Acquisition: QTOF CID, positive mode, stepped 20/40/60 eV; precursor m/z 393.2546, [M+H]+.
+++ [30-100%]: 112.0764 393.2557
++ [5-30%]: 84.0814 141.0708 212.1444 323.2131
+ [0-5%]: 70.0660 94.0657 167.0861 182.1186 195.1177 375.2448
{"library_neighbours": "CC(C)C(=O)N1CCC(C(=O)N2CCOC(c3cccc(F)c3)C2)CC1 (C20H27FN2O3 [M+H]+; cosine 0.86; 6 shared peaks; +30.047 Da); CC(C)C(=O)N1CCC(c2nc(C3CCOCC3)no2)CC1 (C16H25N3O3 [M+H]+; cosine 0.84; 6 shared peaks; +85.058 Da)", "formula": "C25H32N2O2", "precursor_ion": "C25H33N2O2+", "fragments": "323.2131 C21H27N2O+; 212.1444 C15H18N+; 182.1186 C10H16NO2+; 141.0708 C11H9+; 112.0764 C6H10NO+; 84.0814 C5H10N+", "diagnostic_ions": "84.0814 = tetrahydropyridinium (piperidine type); 70.0660 = pyrrolinium (proline/pyrrolidine immonium)", "rdbe": "11", "name": "1-(4-{2-[(naphthalen-1-yl)methyl]pyrrolidine-1-carbonyl}piperidin-1-yl)butan-1-one", "smiles": "CCCC(=O)N1CCC(C(=O)N2CCCC2Cc2cccc3ccccc23)CC1"}
